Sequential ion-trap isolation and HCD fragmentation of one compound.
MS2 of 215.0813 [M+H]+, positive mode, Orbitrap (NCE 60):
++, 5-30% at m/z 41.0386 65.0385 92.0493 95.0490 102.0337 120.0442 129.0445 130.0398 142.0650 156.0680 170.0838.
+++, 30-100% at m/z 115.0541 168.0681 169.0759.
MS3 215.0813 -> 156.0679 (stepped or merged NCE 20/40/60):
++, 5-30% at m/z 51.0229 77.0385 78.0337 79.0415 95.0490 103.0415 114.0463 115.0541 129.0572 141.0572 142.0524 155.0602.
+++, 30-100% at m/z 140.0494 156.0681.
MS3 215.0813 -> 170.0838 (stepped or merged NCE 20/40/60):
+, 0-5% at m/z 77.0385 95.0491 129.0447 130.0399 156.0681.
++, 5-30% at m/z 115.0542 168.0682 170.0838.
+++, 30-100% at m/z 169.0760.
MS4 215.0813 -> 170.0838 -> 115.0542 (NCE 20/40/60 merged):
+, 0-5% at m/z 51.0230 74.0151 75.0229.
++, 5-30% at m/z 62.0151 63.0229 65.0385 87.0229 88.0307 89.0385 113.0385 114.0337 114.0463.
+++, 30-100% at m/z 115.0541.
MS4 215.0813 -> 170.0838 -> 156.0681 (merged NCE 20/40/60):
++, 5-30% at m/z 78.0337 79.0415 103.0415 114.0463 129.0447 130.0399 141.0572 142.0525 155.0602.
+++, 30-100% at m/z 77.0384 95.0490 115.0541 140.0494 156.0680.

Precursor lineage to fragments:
C12H11N2O2+ -(C2H3O2)-> C10H8N2+
C12H11N2O2+ -(CHO2)-> C11H10N2+ -(CH2)-> C10H8N2+
Identify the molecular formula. C12H10N2O2. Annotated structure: OC(=O)c1nc2ccccc2nc1C1CC1.
